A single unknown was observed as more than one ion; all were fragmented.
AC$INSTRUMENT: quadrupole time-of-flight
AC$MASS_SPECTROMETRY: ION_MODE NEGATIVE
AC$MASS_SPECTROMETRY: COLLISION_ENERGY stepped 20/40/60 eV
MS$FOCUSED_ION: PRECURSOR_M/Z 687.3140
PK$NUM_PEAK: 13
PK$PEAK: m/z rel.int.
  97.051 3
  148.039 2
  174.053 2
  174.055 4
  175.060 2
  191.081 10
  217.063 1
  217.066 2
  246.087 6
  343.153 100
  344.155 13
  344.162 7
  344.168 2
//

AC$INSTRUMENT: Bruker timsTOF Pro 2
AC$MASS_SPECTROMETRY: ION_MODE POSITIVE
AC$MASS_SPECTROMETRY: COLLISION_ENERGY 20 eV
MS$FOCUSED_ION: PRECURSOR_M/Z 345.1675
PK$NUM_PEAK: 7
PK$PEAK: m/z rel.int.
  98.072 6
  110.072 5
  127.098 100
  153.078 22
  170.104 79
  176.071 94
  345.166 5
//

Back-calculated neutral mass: 344.1606 from 687.3140 as [2M-H]-, 344.1602 from 345.1675 as [M+H]+.
Predicted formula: C16H20N6O3. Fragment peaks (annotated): from the [M+H]+ precursor, 176.071 C10H10NO2+; 170.104 C6H12N5O+; 153.078 C6H9N4O+; 127.098 C5H11N4+; 98.072 C4H8N3+. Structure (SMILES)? CCn1cnnc1CNC(=O)NC(C)c1ccc2c(c1)NC(=O)CO2.
